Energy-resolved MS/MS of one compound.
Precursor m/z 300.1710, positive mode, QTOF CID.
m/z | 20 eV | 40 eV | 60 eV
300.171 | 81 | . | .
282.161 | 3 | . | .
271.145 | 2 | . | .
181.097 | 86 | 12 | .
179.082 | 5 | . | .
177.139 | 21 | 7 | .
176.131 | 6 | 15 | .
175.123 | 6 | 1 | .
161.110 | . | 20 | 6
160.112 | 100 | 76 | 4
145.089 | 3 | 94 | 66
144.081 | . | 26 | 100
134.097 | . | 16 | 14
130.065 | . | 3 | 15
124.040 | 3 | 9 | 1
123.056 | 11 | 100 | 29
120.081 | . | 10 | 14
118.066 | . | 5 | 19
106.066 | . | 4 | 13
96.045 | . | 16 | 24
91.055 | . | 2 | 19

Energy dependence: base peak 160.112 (C11H14N+) at low CE -> 144.081 (C10H10N+) at high CE.
Adduct: [M+H]+
Fragments: 181.097 C9H13N2O2+; 177.139 C11H17N2+; 176.131 C11H16N2+; 161.110 C10H13N2+; 160.112 C11H14N+; 145.089 C10H11N+; 144.081 C10H10N+; 134.097 C9H12N+
Formula: C17H21N3O2
Smiles: Cc1cc(CC(=O)N2Cc3ccccc3N(C)CC2C)no1
